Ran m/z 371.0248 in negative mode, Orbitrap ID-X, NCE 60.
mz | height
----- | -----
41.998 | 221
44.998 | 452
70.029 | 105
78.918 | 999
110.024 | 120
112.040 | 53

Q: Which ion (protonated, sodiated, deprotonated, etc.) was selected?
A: [M+HCOO]-
Q: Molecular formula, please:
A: C13H15BrN2O3
Q: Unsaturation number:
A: 7
Q: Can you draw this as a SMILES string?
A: Brc1cc(CNC(=O)C2CC2C(N)=O)cc(OC)c1
